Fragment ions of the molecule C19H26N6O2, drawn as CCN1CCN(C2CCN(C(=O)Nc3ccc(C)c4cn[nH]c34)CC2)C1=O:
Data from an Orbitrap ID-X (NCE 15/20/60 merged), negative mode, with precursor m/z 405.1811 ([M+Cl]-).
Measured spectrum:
172.051/100;
208.029/5;
369.202/5;
369.206/17;
405.183/15
